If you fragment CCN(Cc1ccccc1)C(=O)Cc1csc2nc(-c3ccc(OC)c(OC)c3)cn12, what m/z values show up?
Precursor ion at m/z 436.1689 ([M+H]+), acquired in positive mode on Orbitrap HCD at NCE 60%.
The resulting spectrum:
- 91.054 | 50.7 [C7H7+]
- 95.012 | 38.0
- 177.078 | 20.2
- 235.053 | 23.8
- 257.037 | 15.5 [C13H9N2O2S+]
- 258.045 | 9.6 [C13H10N2O2S+]
- 259.053 | 10.0 [C13H11N2O2S+]
- 274.077 | 55.6 [C14H14N2O2S+]
- 285.033 | 63.6 [C14H9N2O3S+]
- 286.041 | 18.3
- 301.064 | 100.0 [C15H13N2O3S+]
- 420.137 | 23.6 [C23H22N3O3S+]
